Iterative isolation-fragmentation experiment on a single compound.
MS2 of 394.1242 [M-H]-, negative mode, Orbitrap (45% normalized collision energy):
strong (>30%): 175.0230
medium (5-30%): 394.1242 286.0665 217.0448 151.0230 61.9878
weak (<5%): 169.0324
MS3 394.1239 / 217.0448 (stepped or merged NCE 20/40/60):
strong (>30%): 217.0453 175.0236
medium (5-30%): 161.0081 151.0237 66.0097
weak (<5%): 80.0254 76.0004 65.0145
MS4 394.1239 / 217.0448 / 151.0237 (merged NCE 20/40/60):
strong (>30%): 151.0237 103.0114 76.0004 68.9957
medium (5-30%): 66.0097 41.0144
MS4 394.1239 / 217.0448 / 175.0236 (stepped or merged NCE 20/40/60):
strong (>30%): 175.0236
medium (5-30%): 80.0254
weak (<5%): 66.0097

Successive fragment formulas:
C16H15F3N7O2-, minus C10H11NO2 gives C6H4F3N6-, minus CH2N2 gives C5H2F3N4-
{"formula": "C16H16F3N7O2", "smiles": "Cc1nc(C(=O)NC(CO)Cc2ccccc2)nn1-c1n[nH]c(C(F)(F)F)n1"}
